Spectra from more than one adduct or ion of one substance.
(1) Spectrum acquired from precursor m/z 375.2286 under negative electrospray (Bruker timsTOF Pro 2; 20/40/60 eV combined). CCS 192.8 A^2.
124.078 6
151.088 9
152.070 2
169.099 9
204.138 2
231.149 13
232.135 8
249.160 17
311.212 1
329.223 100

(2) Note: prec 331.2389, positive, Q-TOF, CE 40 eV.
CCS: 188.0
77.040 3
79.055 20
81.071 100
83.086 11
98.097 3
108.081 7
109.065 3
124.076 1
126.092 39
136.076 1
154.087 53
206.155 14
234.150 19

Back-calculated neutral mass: 330.2304 from 375.2286 as [M+HCOO]-, 330.2316 from 331.2389 as [M+H]+.
1. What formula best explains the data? C20H30N2O2
2. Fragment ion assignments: from the [M+H]+ precursor, 234.150 C14H20NO2+, 154.087 C8H12NO2+, 126.092 C7H12NO+, 81.071 C6H9+, 79.055 C6H7+
3. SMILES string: N(C(=O)C1CCCCC1C(=O)NC1CC=CCC1)C1CC=CCC1
4. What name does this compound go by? (1R,2R)-N1,N2-bis(cyclohex-3-en-1-yl)cyclohexane-1,2-dicarboxamide
